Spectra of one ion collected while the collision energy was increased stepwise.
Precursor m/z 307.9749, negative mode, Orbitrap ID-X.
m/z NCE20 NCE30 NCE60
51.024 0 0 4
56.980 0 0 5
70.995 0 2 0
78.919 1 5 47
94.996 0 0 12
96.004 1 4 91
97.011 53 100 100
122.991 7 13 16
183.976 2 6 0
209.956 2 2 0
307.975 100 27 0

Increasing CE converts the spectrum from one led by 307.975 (C13H11BrNOS-) to one led by 97.011 (C5H5S-).
1. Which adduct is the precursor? [M-H]-
2. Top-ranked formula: C13H12BrNOS
3. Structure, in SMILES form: Cc1cc(NC(=O)Cc2cccs2)ccc1Br
